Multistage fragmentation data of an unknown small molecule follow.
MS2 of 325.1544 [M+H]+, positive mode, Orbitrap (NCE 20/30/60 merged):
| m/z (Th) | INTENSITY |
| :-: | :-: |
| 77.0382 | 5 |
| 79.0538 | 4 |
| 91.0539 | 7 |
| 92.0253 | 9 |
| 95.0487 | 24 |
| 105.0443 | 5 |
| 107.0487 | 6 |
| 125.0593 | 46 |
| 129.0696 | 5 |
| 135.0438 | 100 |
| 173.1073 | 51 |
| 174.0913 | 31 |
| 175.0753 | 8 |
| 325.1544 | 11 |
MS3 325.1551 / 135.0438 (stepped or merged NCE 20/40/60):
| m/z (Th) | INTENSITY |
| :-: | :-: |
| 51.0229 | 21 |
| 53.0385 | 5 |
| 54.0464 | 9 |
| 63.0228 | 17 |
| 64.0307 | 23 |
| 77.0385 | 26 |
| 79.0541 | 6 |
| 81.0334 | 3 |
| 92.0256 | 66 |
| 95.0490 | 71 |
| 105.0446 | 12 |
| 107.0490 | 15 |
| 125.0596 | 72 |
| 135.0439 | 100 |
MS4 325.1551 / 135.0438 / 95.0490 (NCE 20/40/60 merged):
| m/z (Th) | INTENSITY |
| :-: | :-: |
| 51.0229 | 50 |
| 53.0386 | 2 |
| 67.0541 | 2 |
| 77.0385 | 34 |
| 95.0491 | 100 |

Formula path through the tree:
C19H21N2O3+, minus C11H14N2O gives C8H7O2+, minus C2O gives C6H7O+
Question: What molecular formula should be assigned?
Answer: C19H20N2O3
Question: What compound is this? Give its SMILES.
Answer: C1CC(=O)NC(c2ccccc2)C1NC(=O)c1cccc(OC)c1
